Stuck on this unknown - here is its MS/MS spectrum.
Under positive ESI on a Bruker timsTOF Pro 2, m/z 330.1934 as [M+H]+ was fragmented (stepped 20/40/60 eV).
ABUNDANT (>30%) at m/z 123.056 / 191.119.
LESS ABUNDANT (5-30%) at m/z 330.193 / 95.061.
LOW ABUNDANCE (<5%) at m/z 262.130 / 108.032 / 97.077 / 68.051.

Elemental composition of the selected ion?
C17H24N5O2+
Interpret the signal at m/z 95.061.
C5H7N2+
Lost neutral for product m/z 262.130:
C5H8
Best-fit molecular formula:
C17H23N5O2
Degrees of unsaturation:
9
Proposed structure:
CCc1c(C(=O)NCc2noc(C3CC3)n2)cnn1C1CCCC1
